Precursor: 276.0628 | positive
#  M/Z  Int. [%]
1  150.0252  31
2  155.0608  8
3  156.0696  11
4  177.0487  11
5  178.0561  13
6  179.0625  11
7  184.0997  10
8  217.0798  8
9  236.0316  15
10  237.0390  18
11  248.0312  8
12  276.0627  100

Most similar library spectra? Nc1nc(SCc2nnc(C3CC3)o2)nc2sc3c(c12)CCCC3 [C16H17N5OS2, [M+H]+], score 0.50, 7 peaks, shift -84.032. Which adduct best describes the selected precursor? [M+H]+. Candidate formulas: C8H16F2NO3PS (-0.5 ppm), C13H13N3S2 (+1.6 ppm), C7H10ClF4N5 (-2.0 ppm), C12H9F4NO2 (-5.2 ppm), C15H14ClNS (+7.2 ppm); 42 CHNOPSFCl formulas within 10 ppm. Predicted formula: C13H13N3S2. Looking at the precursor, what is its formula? C13H14N3S2+. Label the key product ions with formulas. 248.0312 C11H10N3S2+, 237.0390 C10H11N3S2+, 236.0316 C10H10N3S2+. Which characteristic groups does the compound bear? thioether, thiophene, pyrimidine, alkyne. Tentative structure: C#CCSc1nc(N)c2c3c(sc2n1)CCCC3. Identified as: 5-(prop-2-yn-1-ylsulfanyl)-8-thia-4,6-diazatricyclo[7.4.0.0,2,7]trideca-1(9),2,4,6-tetraen-3-amine. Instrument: Bruker timsTOF Pro 2. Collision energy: stepped 20/40/60 eV. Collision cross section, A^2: 159.9.
